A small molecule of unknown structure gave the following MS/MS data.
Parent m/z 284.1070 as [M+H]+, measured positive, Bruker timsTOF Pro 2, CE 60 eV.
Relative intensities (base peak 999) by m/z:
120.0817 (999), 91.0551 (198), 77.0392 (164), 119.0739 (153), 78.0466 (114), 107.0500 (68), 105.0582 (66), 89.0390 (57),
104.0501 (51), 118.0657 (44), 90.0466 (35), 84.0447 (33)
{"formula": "C12H17N3O3S", "smiles": "CNS(=O)(=O)c1ccc(CNC(=O)N2CCC2)cc1"}
